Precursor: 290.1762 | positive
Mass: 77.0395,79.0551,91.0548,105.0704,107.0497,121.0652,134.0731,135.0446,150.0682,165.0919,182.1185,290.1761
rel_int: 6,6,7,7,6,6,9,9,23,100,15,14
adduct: [M+H]+
formula: C17H23NO3
fragments: 182.1185 C10H16NO2+, 165.0919 C10H13O2+, 150.0682 C9H10O2+, 135.0446 C8H7O2+, 134.0731 C9H10O+, 105.0704 C8H9+, 91.0548 C7H7+, 79.0551 C6H7+
smiles: COc1ccc(CCNC(=O)CC2C=CCC2)cc1OC
instrument: Bruker timsTOF Pro 2
collision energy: 20/40/60 eV combined
